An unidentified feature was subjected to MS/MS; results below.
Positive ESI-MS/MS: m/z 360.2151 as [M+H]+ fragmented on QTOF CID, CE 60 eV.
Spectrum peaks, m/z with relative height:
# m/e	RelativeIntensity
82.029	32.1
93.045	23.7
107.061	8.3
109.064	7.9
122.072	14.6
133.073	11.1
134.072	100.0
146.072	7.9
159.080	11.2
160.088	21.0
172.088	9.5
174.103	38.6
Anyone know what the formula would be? C17H25N7O2. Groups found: amide, methoxy, aniline nitrogen, pyrrolidine, pyrimidine. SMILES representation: n1(CC)nnc(C)c1C(=O)NCC1CC(OC)CN1c1cc(C)ncn1.
